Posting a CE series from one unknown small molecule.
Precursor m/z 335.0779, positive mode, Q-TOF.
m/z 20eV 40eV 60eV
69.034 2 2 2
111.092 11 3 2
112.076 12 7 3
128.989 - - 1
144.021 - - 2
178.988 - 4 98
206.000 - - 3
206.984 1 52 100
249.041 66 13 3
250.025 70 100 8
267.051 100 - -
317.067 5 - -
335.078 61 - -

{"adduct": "[M+H]+", "formula": "C14H14ClF3N2O2", "smiles": "O=C(NCCNC(=O)C1CC1)c1cc(Cl)cc(C(F)(F)F)c1", "name": "3-chloro-N-[2-(cyclopropylformamido)ethyl]-5-(trifluoromethyl)benzamide"}
